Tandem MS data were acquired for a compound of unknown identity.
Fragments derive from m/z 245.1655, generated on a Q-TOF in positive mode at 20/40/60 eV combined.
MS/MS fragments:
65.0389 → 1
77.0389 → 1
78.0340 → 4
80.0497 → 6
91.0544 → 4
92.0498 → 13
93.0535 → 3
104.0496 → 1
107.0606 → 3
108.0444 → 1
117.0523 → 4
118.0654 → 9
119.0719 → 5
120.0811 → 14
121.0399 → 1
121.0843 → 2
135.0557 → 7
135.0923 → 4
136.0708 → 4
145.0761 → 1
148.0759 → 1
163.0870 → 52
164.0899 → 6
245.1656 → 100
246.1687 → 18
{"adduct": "[M+H]+", "fragments": "163.0870 C9H11N2O+; 135.0557 C7H7N2O+; 120.0811 C8H10N+; 118.0654 C8H8N+; 92.0498 C6H6N+", "formula": "C15H20N2O", "groups": "amide, pyridine", "smiles": "C1CCCCC1NC(=O)c1ccnc(C2CC2)c1"}
